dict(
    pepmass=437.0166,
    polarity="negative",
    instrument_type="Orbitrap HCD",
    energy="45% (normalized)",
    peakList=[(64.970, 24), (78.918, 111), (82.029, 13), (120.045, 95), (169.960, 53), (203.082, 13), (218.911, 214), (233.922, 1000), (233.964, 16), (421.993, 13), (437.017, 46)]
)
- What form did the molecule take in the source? [M-H]-
- What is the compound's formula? C18H19BrN2O4S
- Tentative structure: COc1ccc(N2CC(CNS(=O)(=O)c3ccc(Br)cc3)CC2=O)cc1
